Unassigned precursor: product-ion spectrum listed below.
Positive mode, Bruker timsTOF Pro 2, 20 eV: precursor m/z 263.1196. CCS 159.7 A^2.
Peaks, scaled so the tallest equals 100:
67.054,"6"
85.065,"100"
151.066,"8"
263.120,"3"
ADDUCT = [M+H]+
FORMULA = C14H15FN2O2
RDBE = 8
GROUPS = benzene ring; aryl fluoride
SMILES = Cc1ccc(-c2noc(C3CCCCO3)n2)cc1F
